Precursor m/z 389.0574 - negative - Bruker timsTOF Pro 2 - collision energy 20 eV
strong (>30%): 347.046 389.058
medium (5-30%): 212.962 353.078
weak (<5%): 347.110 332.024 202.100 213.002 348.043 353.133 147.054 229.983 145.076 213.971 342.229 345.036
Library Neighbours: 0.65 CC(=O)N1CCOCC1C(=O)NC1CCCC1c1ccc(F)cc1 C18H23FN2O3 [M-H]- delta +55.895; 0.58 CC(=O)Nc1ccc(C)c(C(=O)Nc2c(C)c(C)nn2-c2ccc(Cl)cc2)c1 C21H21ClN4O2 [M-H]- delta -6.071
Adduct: [M-H]-
Candidate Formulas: C18H16Cl2N4O2 (-0.9 ppm), C10H15F4N6O2PS (-1.1 ppm), C14H25ClFO3PS2 (-2.2 ppm); 215 CHNOPSFCl formulas within 10 ppm
Formula: C18H16Cl2N4O2
Fragments: 353.078 C18H14ClN4O2-, 347.046 C16H13Cl2N4O-, 212.962 C8H3Cl2N2O-
Rdbe: 12
Smiles: CC(=O)N(C)c1ccccc1NCc1nnc(-c2ccc(Cl)cc2Cl)o1
